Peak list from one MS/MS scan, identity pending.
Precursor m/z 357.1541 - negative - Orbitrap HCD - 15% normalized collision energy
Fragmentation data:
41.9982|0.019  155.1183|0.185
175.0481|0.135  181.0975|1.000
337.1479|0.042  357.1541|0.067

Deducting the [M-H]- adduct from the precursor gives 357.1541 + 1.0073 = 358.1614 Da.
formula_candidates=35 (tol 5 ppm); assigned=C16H21F3N4O2; error=-0.8 ppm; rdbe=7
Assign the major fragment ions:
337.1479 C16H19F2N4O2-, loss of hydrogen fluoride (FH)
181.0975 C9H13N2O2-, loss of C7H7F3N2
175.0481 C7H6F3N2-, loss of C9H14N2O2
155.1183 C8H15N2O-, loss of C8H5F3N2O
Candidate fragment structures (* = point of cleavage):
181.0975 *C(=O)NCC1(C(=O)NCC)CCC1
175.0481 *NCc1cnccc1C(F)(F)F
155.1183 *NCC1(C(=O)NCC)CCC1
Result: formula C16H21F3N4O2, SMILES c1(CNC(=O)NCC2(C(=O)NCC)CCC2)cnccc1C(F)(F)F
